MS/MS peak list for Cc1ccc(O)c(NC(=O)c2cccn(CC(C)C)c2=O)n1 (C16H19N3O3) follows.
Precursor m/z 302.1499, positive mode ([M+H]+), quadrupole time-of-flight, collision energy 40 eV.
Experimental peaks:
94.029:9[C5H4NO+] 122.024:100[C6H4NO2+] 178.087:17[C10H12NO2+] 228.077:7[C12H10N3O2+]
Collision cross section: 171.0
